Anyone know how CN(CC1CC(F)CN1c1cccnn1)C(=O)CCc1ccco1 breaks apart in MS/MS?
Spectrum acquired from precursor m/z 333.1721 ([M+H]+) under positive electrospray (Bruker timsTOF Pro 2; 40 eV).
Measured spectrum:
80.0504 ... 2; 81.0345 ... 3; 96.0818 ... 23 (C6H10N+); 160.0880 ... 36; 180.0941 ... 100 (C9H11FN3+); 211.1367 ... 5 (C10H16FN4+)
Collision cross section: 172.4
